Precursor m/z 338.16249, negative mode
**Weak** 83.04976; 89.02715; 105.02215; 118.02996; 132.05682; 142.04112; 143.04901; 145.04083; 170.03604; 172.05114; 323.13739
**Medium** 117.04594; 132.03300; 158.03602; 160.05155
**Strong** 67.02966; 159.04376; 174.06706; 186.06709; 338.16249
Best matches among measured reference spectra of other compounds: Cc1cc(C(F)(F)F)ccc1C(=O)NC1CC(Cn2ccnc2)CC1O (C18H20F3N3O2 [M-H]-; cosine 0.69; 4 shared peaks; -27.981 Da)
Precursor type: [M-H]-
Provide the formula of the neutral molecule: C18H21N5O2
Structure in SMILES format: C1(Cn2ccnc2)CC(O)C(Nc2ncnc3c(OC)cccc23)C1
Instrument: Orbitrap ID-X, MSn scans merged into one pseudo-MS2
Which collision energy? merged NCE 20/40/45/60
